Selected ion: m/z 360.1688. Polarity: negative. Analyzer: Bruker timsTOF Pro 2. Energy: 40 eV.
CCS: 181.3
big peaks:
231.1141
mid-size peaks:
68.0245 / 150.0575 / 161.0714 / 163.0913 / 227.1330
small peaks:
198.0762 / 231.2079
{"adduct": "[M+HCOO]-", "formula": "C16H21N5O2", "fragments": "231.1141 C13H15N2O2-, 161.0714 C9H9N2O-, 68.0245 C2H2N3-", "rdbe": "9", "groups": "amide; alcohol; pyridine; piperidine", "smiles": "CCc1cncc(C(=O)N2CCCC(O)(Cn3ccnn3)C2)c1"}
